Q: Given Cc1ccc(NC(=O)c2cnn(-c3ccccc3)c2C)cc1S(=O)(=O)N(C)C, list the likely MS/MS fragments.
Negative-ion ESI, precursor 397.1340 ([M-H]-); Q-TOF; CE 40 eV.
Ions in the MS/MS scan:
mass:
157.0771; 92.0506; 289.1229; 213.0703; 169.0203; 108.0118; 116.0505; 64.0194; 183.0570
norm. int.:
100; 38; 23; 14; 9; 5; 5; 4; 3
ann:
C10H9N2-; -; -; C9H13N2O2S-; -; C2H6NO2S-; C8H6N-; C4H2N-; C11H7N2O-
